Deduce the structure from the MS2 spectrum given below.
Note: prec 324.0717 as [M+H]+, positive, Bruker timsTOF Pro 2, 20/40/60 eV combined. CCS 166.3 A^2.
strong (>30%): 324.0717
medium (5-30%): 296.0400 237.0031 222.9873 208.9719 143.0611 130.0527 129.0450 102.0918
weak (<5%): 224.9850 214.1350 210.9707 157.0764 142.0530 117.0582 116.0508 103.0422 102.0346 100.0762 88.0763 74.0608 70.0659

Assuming [M+H]+, what neutral mass results? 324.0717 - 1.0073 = 323.0644 Da.
Elemental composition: C14H18BrN3O, +3.4 ppm, RDBE 7.
Product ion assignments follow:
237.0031 C10H10BrN2+, loss of C4H9NO
222.9873 C9H8BrN2+, loss of C5H11NO
208.9719 C8H6BrN2+, loss of C6H13NO
143.0611 C9H7N2+, loss of C5H12BrNO
102.0918 C5H12NO+, loss of C9H7BrN2
The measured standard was 3-bromo-4-[4-(2-hydroxyethyl)-1,4-diazepan-1-yl]benzonitrile (C14H18BrN3O), SMILES N#Cc1ccc(N2CCCN(CCO)CC2)c(Br)c1.
